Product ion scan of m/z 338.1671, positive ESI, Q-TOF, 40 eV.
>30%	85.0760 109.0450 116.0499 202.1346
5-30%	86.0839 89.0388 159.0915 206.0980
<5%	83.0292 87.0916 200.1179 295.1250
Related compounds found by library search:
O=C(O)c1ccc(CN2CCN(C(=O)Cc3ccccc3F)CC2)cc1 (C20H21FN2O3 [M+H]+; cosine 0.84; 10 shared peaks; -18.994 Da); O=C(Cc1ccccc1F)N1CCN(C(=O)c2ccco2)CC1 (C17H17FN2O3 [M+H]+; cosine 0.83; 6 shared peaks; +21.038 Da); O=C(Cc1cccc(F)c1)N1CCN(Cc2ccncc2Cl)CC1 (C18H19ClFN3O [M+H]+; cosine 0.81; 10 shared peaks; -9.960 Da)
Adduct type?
[M+H]+
Mass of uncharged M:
337.1590
What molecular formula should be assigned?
C20H20FN3O
Which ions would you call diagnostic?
109.0450 = fluorobenzyl
Structural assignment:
N#Cc1ccc(CN2CCN(C(=O)Cc3cccc(F)c3)CC2)cc1
